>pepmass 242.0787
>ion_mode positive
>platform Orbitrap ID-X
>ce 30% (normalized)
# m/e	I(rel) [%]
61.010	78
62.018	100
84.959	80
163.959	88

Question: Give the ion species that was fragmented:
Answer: [M+Na]+
Question: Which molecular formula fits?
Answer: C12H13NO3
